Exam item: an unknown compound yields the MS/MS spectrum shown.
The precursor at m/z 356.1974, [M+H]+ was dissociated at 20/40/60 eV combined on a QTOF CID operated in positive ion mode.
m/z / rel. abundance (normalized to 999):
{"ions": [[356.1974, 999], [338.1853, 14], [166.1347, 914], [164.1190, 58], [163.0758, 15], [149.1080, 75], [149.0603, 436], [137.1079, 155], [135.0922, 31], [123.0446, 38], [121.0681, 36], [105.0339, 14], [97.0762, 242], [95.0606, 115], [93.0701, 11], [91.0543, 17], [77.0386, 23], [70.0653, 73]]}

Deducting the [M+H]+ adduct from the precursor gives 356.1974 - 1.0073 = 355.1901 Da.
Mass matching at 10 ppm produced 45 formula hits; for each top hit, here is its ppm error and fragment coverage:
C20H25N3O3 +1.5 ppm, 98%
C17H26FN3O4 -1.7 ppm, 98%
C14H26N7O2P +4.4 ppm, 98%
C13H22FN9O2 +5.8 ppm, 98%
C17H29N3O3S -8.0 ppm, 98%
Candidate C20H25N3O3 preferred (+1.5 ppm, RDBE 10); candidates such as C17H26FN3O4 achieve the same coverage only with more heteroatom kinds.
Candidate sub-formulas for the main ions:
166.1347 C9H16N3+, loss of C11H10O3
164.1190 C9H14N3+, loss of C11H12O3
149.1080 C9H13N2+, loss of C11H13NO3
149.0603 C9H9O2+, loss of C11H17N3O
137.1079 C8H13N2+, loss of C12H13NO3
123.0446 C7H7O2+, loss of C13H19N3O
97.0762 C5H9N2+, loss of C15H17NO3
95.0606 C5H7N2+, loss of C15H19NO3
70.0653 C4H8N+, loss of C16H18N2O3
Structural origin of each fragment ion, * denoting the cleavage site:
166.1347 *N1CCCC(c2cc(C)n[nH]2)C1
164.1190 *N1CCCC(c2cc(C)n[nH]2)C1
149.1080 *CCCC(C*)c1cc(C)n[nH]1
149.0603 *Cc1ccc2c(c1)OCCO2
The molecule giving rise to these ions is Cc1cc(C2CCCN(C(=O)CCc3ccc4c(c3)OCCO4)C2)[nH]n1 (C20H25N3O3).
Alternative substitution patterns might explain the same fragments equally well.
